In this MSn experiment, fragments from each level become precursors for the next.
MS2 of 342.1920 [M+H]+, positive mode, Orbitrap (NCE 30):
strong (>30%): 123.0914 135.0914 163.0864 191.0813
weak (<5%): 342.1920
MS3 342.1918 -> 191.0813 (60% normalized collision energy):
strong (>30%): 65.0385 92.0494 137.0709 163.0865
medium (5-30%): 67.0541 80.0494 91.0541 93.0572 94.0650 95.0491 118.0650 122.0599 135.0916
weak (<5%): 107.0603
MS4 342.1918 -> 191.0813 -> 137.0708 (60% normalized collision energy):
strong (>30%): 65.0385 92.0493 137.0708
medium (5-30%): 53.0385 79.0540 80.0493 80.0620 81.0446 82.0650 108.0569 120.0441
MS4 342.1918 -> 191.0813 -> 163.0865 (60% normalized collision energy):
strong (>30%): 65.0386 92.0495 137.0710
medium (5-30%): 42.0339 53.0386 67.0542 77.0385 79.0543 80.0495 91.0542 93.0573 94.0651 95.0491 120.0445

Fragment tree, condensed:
C18H24N5O2+ -(C8H13N3)-> C10H11N2O2+ -(C3H2O)-> C7H9N2O+
C18H24N5O2+ -(C8H13N3)-> C10H11N2O2+ -(CO)-> C9H11N2O+
1. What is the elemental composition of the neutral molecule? C18H23N5O2
2. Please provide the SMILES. n1cccc(CNC(=O)C(C)n2nc3c(cc2=O)CCC3)c1N(C)C
